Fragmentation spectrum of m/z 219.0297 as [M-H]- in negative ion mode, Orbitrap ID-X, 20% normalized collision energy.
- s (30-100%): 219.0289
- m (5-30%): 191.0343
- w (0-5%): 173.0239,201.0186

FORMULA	C11H8O5
SMILES	c1(O)c(O)c(O)cc2cccc(=O)c(O)c12
NAME	Purpurogalline
